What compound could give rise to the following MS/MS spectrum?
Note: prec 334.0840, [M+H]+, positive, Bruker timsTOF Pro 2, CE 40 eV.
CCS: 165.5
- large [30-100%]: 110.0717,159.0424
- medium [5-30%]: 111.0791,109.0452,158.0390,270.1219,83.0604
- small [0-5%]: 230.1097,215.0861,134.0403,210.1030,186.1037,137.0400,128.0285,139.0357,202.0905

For [M+H]+ the neutral molecule weighs 334.0840 - 1.0073 = 333.0767.
Neutral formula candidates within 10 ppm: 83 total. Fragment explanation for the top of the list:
C16H16FN3S2 -0.7 ppm, 98%
C15H12FN3O5 +1.9 ppm, 98%
C13H14F3N3O2S +2.5 ppm, 99%
We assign C13H14F3N3O2S, which fits the MS/MS peaks best (+2.5 ppm; RDBE = 7).
Can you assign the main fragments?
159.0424 C8H6F3+, loss of C5H9N3O2S
110.0717 C5H8N3+, loss of C8H7F3O2S
109.0452 C7H6F+, loss of C6H9F2N3O2S
83.0604 C4H7N2+, loss of C9H8F3NO2S
Observed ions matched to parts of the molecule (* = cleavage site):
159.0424 *Cc1ccccc1C(F)(F)F
110.0717 *Nc1cc(C)nn1C
Candidate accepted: Cc1cc(NS(=O)(=O)Cc2ccccc2C(F)(F)F)n(C)n1, C13H14F3N3O2S.
